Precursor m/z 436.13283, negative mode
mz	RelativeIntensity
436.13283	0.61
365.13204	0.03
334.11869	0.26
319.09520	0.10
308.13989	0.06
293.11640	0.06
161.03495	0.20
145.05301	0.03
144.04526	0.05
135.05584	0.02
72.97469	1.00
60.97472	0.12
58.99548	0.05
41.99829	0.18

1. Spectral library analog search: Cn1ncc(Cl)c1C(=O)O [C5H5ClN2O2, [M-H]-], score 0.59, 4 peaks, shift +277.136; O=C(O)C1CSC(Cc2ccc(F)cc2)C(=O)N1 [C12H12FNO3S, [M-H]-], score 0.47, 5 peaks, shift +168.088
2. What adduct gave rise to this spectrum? [M-H]-
3. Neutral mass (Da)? 437.1409
4. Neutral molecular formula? C23H23N3O4S
5. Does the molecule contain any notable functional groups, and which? amide, methoxy, thioether, benzene ring, indole
6. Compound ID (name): N-(4-{[2-(5-METHOXY-1H-INDOL-3-YL)ETHYL]CARBAMOYL}PHENYL)-5,6-DIHYDRO-1,4-OXATHIINE-2-CARBOXAMIDE
7. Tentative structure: COc1ccc2[nH]cc(CCNC(=O)c3ccc(NC(=O)C4=CSCCO4)cc3)c2c1
8. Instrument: Orbitrap ID-X, MSn scans merged into one pseudo-MS2
9. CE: NCE 20/40/45/60 merged
